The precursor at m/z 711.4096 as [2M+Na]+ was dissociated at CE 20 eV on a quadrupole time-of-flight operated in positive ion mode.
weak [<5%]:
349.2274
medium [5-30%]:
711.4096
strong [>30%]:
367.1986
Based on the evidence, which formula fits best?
C20H28N2O3
